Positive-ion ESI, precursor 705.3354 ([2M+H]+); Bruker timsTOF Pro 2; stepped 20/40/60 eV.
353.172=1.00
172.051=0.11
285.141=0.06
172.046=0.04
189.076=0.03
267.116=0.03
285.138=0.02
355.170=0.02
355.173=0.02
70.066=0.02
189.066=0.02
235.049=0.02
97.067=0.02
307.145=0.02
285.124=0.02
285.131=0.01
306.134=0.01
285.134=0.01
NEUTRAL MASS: 352.1648
FORMULA: C18H20N6O2
FRAGMENTS: 353.172 C18H21N6O2+; 189.076 C9H9N4O+; 172.051 C9H6N3O+
RDBE: 12
SMILES: O=C(NC1CC(Cn2ccnc2)CC1O)c1ccc(-n2cnnc2)cc1
